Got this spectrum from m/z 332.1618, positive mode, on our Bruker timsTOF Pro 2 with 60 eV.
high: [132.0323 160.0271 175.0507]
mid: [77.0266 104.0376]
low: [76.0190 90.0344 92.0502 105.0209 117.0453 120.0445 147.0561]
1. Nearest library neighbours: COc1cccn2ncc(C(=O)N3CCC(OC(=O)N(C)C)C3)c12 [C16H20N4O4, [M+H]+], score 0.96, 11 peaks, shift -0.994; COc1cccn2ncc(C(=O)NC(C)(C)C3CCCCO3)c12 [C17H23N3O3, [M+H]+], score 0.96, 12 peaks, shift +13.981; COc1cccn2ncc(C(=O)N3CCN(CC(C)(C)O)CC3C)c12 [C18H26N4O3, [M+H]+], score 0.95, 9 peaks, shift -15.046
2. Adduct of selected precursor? [M+H]+
3. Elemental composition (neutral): C17H21N3O4
4. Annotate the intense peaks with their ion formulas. 175.0507 C9H7N2O2+; 160.0271 C8H4N2O2+; 132.0323 C7H4N2O+; 104.0376 C6H4N2+; 77.0266 C5H3N+
5. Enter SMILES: CCOC(=O)C1CCCN(C(=O)c2cnn3cccc(OC)c23)C1
